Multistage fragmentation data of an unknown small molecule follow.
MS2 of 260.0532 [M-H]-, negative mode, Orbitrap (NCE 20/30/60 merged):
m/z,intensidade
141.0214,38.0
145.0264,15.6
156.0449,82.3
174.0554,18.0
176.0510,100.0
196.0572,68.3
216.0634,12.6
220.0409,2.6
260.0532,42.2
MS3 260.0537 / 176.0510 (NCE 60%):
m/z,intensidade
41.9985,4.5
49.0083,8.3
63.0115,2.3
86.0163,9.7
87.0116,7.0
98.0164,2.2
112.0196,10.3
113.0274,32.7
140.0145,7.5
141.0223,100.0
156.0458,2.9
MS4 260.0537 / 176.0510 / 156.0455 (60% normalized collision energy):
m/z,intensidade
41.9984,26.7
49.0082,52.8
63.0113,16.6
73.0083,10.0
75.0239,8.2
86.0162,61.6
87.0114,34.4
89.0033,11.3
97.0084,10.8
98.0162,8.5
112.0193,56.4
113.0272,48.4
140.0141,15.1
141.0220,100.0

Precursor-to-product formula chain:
C11H9F3NO3-, minus CH2F2O2 gives C10H7FNO-, minus FH gives C10H6NO-
Q: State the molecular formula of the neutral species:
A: C11H10F3NO3
Q: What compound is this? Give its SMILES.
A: CN(CC(=O)O)C(=O)c1cccc(C(F)(F)F)c1
